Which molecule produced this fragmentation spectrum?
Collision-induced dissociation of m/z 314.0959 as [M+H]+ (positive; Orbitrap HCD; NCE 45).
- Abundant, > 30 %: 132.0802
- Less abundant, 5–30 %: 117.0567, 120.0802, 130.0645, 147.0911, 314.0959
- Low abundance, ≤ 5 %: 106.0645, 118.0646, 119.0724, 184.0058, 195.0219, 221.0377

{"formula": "C16H15N3O2S", "groups": "sulfonamide; benzene ring; pyridine; pyrrolidine", "smiles": "O=S1(=O)N=C(N2CCC(c3ccccn3)C2)c2ccccc21"}
